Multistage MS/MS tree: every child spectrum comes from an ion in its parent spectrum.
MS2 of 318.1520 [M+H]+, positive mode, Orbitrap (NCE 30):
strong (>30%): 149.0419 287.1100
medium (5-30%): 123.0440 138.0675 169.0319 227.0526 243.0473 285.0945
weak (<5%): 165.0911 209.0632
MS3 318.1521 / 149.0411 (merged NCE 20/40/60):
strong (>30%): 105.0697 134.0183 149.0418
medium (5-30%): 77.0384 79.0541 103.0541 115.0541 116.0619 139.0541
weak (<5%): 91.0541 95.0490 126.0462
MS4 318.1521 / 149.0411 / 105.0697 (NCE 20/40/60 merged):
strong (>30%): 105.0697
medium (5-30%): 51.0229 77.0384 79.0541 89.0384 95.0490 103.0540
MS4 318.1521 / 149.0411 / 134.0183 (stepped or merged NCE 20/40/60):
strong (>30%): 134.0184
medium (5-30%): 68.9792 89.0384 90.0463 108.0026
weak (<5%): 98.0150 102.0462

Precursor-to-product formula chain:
C18H24NO2S+, minus C9H15NO2 gives C9H9S+, minus CS gives C8H9+
C18H24NO2S+, minus C9H15NO2 gives C9H9S+, minus CH3 gives C8H6S+
Question: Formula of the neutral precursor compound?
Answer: C18H23NO2S
Question: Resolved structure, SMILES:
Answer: CNC(C)Cc1ccccc1Sc1ccc(OC)c(OC)c1
